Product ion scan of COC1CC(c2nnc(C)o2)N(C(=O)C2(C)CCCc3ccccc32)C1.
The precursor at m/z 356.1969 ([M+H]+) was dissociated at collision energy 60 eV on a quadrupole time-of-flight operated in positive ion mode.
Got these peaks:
68.050[4]
85.040[3]
91.055[24]
100.076[7]
103.055[4]
105.070[20]
115.055[9]
116.063[9]
117.070[53]
128.063[5]
129.070[6]
130.078[21]
143.086[9]
145.102[100]
